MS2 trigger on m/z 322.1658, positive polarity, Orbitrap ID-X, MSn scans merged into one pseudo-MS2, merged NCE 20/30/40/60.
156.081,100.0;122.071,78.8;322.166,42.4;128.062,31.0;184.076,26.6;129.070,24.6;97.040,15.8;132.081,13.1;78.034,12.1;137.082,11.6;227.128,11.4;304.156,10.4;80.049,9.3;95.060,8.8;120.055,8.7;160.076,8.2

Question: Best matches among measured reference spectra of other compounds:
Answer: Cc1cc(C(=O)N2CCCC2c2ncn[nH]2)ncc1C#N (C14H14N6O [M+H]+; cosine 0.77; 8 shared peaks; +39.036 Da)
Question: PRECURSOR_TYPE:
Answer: [M+H]+
Question: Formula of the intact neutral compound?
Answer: C18H19N5O
Question: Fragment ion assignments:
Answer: 184.076 C12H10NO+, 156.081 C11H10N+, 122.071 C6H8N3+
Question: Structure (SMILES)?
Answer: c1ccc(C(C(=O)NCCNc2ncccn2)n2cccc2)cc1
